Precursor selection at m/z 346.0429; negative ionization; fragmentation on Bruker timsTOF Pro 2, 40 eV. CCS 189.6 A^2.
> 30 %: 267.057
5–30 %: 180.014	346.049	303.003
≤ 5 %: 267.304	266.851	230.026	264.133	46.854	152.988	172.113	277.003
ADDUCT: [M-H]-
NEUTRAL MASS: 347.0495
PRECURSOR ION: C16H13ClN3O2S-
FORMULA: C16H14ClN3O2S
RDBE: 11
GROUPS: sulfone; benzene ring; pyrimidine; aryl chloride
NAME: N-[(4-chlorophenyl)methyl]-6-methanesulfonylquinazolin-4-amine
SMILES: CS(=O)(=O)c1ccc2ncnc(NCc3ccc(Cl)cc3)c2c1
